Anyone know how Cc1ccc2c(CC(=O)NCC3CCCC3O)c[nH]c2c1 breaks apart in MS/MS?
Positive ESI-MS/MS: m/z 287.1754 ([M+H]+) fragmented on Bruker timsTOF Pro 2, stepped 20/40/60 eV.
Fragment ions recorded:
large [above 30% of base peak]: 144.0815
medium [5-30%]: 287.1762,269.1652,201.1025,143.0735,115.0548,98.0970,81.0705
CCS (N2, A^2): 171.3
